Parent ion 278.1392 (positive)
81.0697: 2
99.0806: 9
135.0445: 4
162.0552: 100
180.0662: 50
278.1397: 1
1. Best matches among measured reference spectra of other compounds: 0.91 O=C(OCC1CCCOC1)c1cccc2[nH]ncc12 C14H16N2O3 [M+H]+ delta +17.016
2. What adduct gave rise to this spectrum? [M+H]+
3. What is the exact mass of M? 277.1314
4. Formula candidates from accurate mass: C15H19NO4 (+1.9 ppm), C9H20N5O3P (+5.6 ppm), C13H16FN5O (-7.1 ppm), C6H18F3N7S (+8.2 ppm); 15 CHNOPSFCl formulas within 10 ppm
5. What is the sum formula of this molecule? C15H19NO4
6. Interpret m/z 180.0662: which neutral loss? C6H10O
7. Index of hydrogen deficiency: 7
8. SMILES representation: CC1(NC(=O)Cc2cccc(C(=O)O)c2)CCOCC1
9. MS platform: Bruker timsTOF Pro 2
10. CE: 20 eV
11. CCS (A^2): 162.8
